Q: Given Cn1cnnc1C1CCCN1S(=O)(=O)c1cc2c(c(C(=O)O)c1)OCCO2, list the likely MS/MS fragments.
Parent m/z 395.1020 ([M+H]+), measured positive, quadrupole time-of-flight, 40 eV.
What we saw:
-----
84.0557 5
137.0234 6
163.0397 4
179.0341 100
188.0352 6
195.0286 17
207.0409 22
242.9962 85
260.0666 3
281.0223 3
294.0438 19
312.0550 16
-----
Ion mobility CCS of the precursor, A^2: 183.4
